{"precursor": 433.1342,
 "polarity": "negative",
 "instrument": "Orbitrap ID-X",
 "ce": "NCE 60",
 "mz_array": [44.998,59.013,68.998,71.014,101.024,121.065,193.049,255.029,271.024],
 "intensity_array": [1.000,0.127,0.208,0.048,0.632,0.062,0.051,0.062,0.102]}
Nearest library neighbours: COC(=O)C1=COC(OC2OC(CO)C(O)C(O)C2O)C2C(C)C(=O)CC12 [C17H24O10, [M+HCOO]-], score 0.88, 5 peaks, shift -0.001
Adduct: [M+HCOO]-
Suggest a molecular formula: C17H24O10
Which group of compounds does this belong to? Terpene glycosides
Biosynthetic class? Terpenoids / Monoterpenoids
Which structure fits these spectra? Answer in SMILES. C(O)C1OC(OC2OC=C(C(=O)OC)C3C(=O)CC(C)C23)C(O)C(O)C1O
Can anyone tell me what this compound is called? Verbenalin
Taxa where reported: Verbena officinalis, Verbena hastata, Penstemon secundiflorus, Verbena stricta and 9 more
